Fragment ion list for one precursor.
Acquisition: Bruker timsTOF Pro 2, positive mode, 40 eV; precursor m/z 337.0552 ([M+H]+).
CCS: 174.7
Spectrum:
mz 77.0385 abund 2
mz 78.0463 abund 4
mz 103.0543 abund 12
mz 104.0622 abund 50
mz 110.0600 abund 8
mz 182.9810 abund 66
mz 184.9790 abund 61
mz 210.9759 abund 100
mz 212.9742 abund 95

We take [M+H]+, so the intact neutral weighs 337.0552 - 1.0073 = 336.0479 Da.
Allowing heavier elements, C15H17BrN2O2 fits at +1.7 ppm (RDBE 8).
Candidate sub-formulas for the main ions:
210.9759 C9H8BrO+, loss of C6H10N2O
182.9810 C8H8Br+, loss of C7H10N2O2
110.0600 C6H8NO+, loss of C9H10BrNO
104.0622 C8H8+, loss of C7H10BrN2O2
103.0543 C8H7+, loss of C7H11BrN2O2
Fragment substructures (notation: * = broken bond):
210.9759 *C(=O)c1cc(C)c(Br)cc1C
182.9810 *c1cc(C)c(Br)cc1C
110.0600 *Cc1nc(C)c(C)o1
104.0622 *c1cc(C)c(*)cc1C
Spectrum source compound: Cc1cc(C(=O)NCc2nc(C)c(C)o2)c(C)cc1Br, C15H17BrN2O2.
